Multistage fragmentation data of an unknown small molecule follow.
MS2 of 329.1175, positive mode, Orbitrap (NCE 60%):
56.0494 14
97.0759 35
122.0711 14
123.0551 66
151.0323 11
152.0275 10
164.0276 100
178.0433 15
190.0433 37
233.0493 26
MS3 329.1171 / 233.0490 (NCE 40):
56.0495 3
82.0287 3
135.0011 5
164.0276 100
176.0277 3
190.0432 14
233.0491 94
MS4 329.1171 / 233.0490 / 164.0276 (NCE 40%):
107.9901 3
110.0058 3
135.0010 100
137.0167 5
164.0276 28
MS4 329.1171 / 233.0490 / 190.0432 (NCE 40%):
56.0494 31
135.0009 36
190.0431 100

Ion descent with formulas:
C15H17N6OS+, minus C5H8N2 gives C10H9N4OS+, minus C3H3NO gives C7H6N3S+
C15H17N6OS+, minus C5H8N2 gives C10H9N4OS+, minus CHNO gives C9H8N3S+
Adduct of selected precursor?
[M+H]+
Empirical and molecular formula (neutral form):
C15H16N6OS
Top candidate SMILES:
Cc1cc(C(=O)NC2CN(c3ncnc4ccsc34)C2)n(C)n1
